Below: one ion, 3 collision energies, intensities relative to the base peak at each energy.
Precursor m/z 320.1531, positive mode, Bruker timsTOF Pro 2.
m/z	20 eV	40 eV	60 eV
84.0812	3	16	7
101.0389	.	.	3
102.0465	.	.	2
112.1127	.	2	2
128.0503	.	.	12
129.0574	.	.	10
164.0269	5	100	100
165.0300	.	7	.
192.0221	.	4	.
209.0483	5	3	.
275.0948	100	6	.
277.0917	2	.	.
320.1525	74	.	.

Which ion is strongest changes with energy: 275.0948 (C15H16ClN2O+) at the low end, 164.0269 (C9H7ClN+) at the high end.
Which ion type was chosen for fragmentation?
[M+H]+
Which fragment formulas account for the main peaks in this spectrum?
275.0948 C15H16ClN2O+; 164.0269 C9H7ClN+; 129.0574 C9H7N+; 128.0503 C9H6N+; 84.0812 C5H10N+
Neutral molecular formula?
C17H22ClN3O
Record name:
2-(5-chloro-1H-indol-3-yl)-N-[(1R,2R)-2-(dimethylamino)cyclopentyl]acetamide
Proposed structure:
CN(C)C1CCCC1NC(=O)Cc1c[nH]c2ccc(Cl)cc12
